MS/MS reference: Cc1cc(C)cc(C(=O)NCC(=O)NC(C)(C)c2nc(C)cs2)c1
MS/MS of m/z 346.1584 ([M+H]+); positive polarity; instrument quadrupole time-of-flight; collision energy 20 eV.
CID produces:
MZ                RelativeIntensity
===================================
104.0536          0.04
133.0657          0.07
140.0538          1.00
157.0800          0.06
162.0921          0.02
190.0870          0.17
207.1137          0.03
346.1587          0.20
CCS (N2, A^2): 184.3
